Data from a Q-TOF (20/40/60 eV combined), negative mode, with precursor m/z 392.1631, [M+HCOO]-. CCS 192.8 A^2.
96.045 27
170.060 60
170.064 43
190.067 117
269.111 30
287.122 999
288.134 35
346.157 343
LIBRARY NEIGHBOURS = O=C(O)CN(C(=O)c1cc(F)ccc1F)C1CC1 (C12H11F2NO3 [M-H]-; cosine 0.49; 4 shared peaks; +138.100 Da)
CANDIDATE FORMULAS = C18H22FN3O3 (+1.1 ppm), C15H29ClF3NS (-3.6 ppm), C18H22F5N (-6.8 ppm); 48 CHNOPSFCl formulas within 10 ppm
FORMULA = C18H22FN3O3
FRAGMENTS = 346.157 C18H21FN3O3-, 288.134 C15H18N3O3-, 287.122 C16H16FN2O2-, 170.060 C11H8NO-
GROUPS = amide, alcohol, methoxy, benzene ring, pyridine, piperidine, aryl fluoride
SMILES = OC1(CC(N)=O)CCCN(c2cc(COC)nc3ccc(F)cc23)C1
